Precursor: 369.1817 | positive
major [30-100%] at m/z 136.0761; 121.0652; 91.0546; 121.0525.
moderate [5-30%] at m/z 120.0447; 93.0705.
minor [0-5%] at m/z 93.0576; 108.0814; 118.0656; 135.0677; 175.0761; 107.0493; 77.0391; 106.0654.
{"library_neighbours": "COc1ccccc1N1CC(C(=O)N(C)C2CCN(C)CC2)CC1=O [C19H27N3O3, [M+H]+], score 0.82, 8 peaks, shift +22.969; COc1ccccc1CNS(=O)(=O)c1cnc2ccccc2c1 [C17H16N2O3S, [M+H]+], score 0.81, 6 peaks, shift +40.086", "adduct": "[M+H]+", "candidate_formulas": "C21H24N2O4 (+2.2 ppm), C18H28ClF3O2 (+3.9 ppm), C11H22F6N6O (-4.1 ppm), C17H28F3O3P (+4.4 ppm), C10H25F4N6O2P (+8.6 ppm); 67 CHNOPSFCl formulas within 10 ppm", "formula": "C21H24N2O4", "fragments": "136.0761 C8H10NO+; 121.0652 C8H9O+; 91.0546 C7H7+", "diagnostic_ions": "91.0546 = benzyl/tropylium", "groups": "amide, lactam, methoxy, benzene ring", "smiles": "O=C(C1CC(=O)N(c2ccccc2OC)C1)N(C)Cc1ccccc1OC", "instrument": "Bruker timsTOF Pro 2", "collision_energy": "40 eV", "ccs": "186.2"}
